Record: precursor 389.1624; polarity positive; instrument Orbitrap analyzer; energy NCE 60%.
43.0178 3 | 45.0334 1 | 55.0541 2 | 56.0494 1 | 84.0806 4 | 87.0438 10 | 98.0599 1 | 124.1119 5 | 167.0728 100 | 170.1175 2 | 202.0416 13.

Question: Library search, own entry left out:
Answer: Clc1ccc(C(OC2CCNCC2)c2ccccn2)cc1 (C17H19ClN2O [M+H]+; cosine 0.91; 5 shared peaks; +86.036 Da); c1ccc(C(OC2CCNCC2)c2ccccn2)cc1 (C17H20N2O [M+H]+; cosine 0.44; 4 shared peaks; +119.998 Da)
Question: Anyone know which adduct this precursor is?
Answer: [M+H]+
Question: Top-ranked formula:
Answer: C21H25ClN2O3
Question: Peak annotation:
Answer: 202.0416 C12H9ClN+, 167.0728 C12H9N+, 124.1119 C8H14N+, 87.0438 C4H7O2+, 84.0806 C5H10N+
Question: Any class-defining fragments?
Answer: 84.0806 = tetrahydropyridinium (piperidine type)
Question: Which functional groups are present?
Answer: carboxylic acid; tertiary amine; benzene ring; pyridine; piperidine; aryl chloride
Question: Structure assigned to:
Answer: Bepotastine
Question: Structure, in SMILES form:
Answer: O=C(O)CCCN1CCC(OC(c2ccc(Cl)cc2)c2ccccn2)CC1
